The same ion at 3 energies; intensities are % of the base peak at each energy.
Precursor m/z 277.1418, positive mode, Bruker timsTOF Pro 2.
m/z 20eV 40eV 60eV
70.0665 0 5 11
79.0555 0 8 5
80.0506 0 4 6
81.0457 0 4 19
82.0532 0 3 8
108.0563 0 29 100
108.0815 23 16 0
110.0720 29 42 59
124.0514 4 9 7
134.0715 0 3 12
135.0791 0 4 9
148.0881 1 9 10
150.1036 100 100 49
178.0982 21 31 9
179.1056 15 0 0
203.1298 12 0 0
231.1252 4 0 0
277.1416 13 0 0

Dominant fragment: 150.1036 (C8H12N3+) at low energy, 108.0563 (C5H6N3+) at high energy.
adduct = [M+H]+
formula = C12H16N6O2
smiles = Cn1ccc(N2CCCC(n3cc(CO)nn3)C2=O)n1
